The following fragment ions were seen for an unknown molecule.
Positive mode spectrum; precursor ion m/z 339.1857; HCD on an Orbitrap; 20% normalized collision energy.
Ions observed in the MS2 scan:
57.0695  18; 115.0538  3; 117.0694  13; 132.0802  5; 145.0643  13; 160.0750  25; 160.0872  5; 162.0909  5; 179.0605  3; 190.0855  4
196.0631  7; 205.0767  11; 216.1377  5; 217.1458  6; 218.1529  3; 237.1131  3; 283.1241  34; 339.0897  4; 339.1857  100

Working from [M+H]+: M = 339.1857 - 1.0073 = 338.1784 Da.
Formula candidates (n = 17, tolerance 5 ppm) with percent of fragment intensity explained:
C16H26N4O2S +2.3 ppm, 65%
C21H23FN2O -3.0 ppm, 97%
C13H25ClF2N6 -3.9 ppm, 75%
Formula C21H23FN2O matches the most product ion signal (-3.0 ppm, 11 rings plus double bonds).
Going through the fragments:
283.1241 C17H16FN2O+, loss of butene (C4H8)
160.0750 C10H10NO+, loss of C11H14FN
145.0643 C10H9O+, loss of C11H15FN2
117.0694 C9H9+, loss of C12H15FN2O
57.0695 C4H9+, loss of C17H15FN2O; butyl cation
Identified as 2-(4-tert-Butylphenyl)-N'-[(E)-(3-fluorophenyl)methylidene]cyclopropanecarbohydrazide (C21H23FN2O); SMILES: CC(C)(C)c1ccc(C2CC2C(=O)NN=Cc2cccc(F)c2)cc1
